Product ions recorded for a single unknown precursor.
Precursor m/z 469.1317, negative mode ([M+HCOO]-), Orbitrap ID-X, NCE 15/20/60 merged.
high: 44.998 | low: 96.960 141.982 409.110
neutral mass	424.1336
formula	C19H25ClN4O3S
rdbe	9
groups	methoxy; sulfonamide; benzene ring; piperidine; aryl chloride
smiles	COc1ccc(S(=O)(=O)N2CCCC(c3nnc4n3CCCCC4)C2)cc1Cl
